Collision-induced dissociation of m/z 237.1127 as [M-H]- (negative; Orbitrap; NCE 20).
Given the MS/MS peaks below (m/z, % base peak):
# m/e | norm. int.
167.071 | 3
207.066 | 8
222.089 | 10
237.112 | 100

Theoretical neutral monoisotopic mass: 238.1205. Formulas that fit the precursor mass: C8H19ClN4O2 (+1.4 ppm), C7H19N4O3P (+2.1 ppm), C13H18O4 (-2.2 ppm), C6H15FN6O3 (+4.2 ppm); 6 CHNOPSFCl formulas within 5 ppm. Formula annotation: C13H18O4. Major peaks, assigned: 222.089 C12H14O4-; 207.066 C11H11O4-. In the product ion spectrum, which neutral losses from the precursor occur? CH3 (a methyl radical) to 222.089. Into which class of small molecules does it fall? Organic oxygen compounds > Organooxygen compounds > Carbonyl compounds. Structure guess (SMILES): CCCC(=O)c1c(OC)cc(O)c(CC)c1O. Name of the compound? Deoxyphomalone. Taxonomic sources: Leptosphaeria etheridgei.
